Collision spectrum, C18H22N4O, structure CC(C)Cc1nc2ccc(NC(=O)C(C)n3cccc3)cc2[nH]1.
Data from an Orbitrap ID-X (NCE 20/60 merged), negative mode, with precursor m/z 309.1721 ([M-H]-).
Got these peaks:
41.9980 = 3 <CNO->
66.0343 = 9 <C4H4N->
144.0559 = 14 <C8H6N3->
145.0637 = 3 <C8H7N3->
171.0431 = 2 <C9H5N3O->
172.0509 = 2 <C9H6N3O->
187.1105 = 32 <C11H13N3->
188.1183 = 12 <C11H14N3->
214.0977 = 10 <C12H12N3O->
266.1160 = 3 <C15H14N4O->
309.1720 = 100 <C18H21N4O->
